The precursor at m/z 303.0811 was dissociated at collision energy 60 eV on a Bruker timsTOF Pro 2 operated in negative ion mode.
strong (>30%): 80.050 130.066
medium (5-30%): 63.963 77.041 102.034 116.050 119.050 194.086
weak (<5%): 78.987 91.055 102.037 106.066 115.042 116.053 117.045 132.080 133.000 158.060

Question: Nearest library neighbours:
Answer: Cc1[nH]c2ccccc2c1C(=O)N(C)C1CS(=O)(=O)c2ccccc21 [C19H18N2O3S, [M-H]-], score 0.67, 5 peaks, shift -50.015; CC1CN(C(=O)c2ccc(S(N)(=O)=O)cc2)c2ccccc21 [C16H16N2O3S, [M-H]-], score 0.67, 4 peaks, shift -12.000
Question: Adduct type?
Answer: [M-H]-
Question: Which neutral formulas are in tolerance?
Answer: C15H16N2O3S (+0.7 ppm), C12H14F2N2O5 (+4.3 ppm), C7H12F4N6O3 (-7.6 ppm); 60 CHNOPSFCl formulas within 10 ppm
Question: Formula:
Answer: C15H16N2O3S
Question: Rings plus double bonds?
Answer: 9
Question: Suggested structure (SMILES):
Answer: Cc1[nH]ccc1C(=O)N(C)C1CS(=O)(=O)c2ccccc21
Question: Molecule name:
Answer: N-(1,1-dioxo-2,3-dihydro-1lambda6-benzothiophen-3-yl)-N,2-dimethyl-1H-pyrrole-3-carboxamide
